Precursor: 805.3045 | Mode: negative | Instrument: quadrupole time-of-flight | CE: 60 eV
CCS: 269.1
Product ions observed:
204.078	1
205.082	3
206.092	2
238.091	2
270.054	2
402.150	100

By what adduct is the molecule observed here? [2M-H]-
Predicted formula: C20H25N3O4S
Best-matching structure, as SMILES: Cc1cc(C)c(C)c(S(=O)(=O)N2CCN(C(=O)c3cc[nH]c(=O)c3)CC2)c1C
Title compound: 4-[4-(2,3,5,6-tetramethylbenzenesulfonyl)piperazine-1-carbonyl]-1,2-dihydropyridin-2-one
